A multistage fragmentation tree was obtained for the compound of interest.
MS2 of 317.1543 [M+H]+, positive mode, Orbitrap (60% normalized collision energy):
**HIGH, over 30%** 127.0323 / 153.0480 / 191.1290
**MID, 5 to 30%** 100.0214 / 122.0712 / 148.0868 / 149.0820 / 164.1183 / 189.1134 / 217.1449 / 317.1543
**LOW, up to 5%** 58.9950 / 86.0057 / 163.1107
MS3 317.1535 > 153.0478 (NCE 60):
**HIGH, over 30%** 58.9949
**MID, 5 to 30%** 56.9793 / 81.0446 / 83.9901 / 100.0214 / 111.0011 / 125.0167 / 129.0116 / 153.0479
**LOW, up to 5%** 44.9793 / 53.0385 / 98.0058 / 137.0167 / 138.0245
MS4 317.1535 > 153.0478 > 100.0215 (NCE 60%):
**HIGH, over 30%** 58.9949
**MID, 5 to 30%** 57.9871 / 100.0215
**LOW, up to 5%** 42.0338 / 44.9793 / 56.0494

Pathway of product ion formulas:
C15H21N6S+ -(C8H12N4)-> C7H9N2S+ -(C3H3N)-> C4H6NS+
{"formula": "C15H20N6S", "smiles": "c1cc(N2CCN(c3nccs3)CC2)nc(N2CCCC2)n1"}
